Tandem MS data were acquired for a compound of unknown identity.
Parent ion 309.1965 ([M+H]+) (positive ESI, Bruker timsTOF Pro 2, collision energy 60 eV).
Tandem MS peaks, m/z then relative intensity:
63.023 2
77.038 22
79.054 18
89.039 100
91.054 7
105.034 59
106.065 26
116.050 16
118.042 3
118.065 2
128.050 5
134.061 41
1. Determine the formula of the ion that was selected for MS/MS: C20H25N2O+
2. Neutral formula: C20H24N2O
3. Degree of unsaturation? 10
4. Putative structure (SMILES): CC(C)(C)c1ccc2c(c1)CCN2C(=O)c1ccc(CN)cc1
